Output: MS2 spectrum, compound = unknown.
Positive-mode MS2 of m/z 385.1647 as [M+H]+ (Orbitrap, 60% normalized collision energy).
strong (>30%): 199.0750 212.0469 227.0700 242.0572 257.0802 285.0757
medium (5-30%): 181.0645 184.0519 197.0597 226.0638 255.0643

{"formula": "C22H24O6", "smiles": "COc1c2c(cc3c1-c1c(cc4c(c1OC)OCO4)CC(C)C(C)C3)OCO2", "name": "Schizandrin C", "main_genus": "Schisandra"}
